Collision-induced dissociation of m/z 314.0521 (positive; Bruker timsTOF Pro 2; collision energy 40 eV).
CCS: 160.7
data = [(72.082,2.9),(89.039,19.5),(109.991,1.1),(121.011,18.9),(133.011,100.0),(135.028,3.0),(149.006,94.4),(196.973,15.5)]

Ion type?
[M+H]+
Based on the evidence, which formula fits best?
C13H15NO4S2
Enter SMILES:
c1ccc2scc(S(=O)(=O)N(CCC)CC(=O)O)c2c1
